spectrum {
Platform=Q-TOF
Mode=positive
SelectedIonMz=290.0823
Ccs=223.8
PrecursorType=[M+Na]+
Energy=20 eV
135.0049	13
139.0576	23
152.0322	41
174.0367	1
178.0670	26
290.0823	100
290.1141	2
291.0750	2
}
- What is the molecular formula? C13H17NO3S
- Which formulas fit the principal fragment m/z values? 178.0670 C8H13NNaS+; 152.0322 C5H7NNaO3+; 139.0576 C8H11S+
- What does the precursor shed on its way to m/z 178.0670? C5H4O3
- Connectivity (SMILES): Cc1cc(C(C)NC(=O)C2CC2C(=O)O)c(C)s1
